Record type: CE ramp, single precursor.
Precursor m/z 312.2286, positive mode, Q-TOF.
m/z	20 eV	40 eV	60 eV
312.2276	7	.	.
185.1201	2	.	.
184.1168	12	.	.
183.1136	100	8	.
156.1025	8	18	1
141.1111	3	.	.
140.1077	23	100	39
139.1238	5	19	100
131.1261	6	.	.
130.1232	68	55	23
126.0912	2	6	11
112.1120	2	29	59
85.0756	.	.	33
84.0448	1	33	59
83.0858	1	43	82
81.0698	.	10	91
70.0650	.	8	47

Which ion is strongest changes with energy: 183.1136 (C9H15N2O2+) at the low end, 139.1238 (C8H15N2+) at the high end.
Which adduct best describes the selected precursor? [M+H]+. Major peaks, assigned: 183.1136 C9H15N2O2+; 156.1025 C8H14NO2+; 140.1077 C8H14NO+; 139.1238 C8H15N2+; 130.1232 C7H16NO+; 126.0912 C7H12NO+; 112.1120 C7H14N+; 85.0756 C4H9N2+. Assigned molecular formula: C16H29N3O3. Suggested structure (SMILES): CCC1CN(C(=O)NC2CCC(C(=O)NC)CC2)CC(C)O1.
